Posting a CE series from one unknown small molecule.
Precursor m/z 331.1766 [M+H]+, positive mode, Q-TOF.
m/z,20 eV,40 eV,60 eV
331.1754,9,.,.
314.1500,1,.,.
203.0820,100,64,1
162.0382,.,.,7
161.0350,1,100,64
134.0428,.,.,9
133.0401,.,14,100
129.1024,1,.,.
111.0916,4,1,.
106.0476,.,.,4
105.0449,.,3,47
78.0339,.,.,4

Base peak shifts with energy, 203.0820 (C11H11N2O2+) first, then 133.0401 (C7H5N2O+) at the top of the ramp.
fragments: 203.0820 C11H11N2O2+; 161.0350 C8H5N2O2+; 133.0401 C7H5N2O+; 105.0449 C6H5N2+
formula: C17H22N4O3
smiles: N(C(=O)c1ccc2[nH]c(=O)n(C(C)C)c2c1)C1CCC(C(N)=O)C1
